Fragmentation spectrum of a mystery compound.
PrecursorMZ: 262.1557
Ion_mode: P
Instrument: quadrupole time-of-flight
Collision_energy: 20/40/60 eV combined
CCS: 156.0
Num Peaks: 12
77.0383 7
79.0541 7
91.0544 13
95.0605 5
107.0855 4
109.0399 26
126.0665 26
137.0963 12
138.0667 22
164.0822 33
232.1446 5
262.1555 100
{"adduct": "[M+H-H2O]+", "neutral_mass": "279.1583", "precursor_ion": "C14H20N3O2+", "fragments": "164.0822 C8H10N3O+; 138.0667 C6H8N3O+; 126.0665 C5H8N3O+; 109.0399 C5H5N2O+; 91.0544 C7H7+", "formula": "C14H21N3O3", "rdbe": "6", "groups": "alcohol, methoxy, aniline nitrogen, pyrimidine", "smiles": "COc1ccnc(NCC2(C3(O)CCOCC3)CC2)n1", "name": "4-(1-{[(4-methoxypyrimidin-2-yl)amino]methyl}cyclopropyl)oxan-4-ol"}
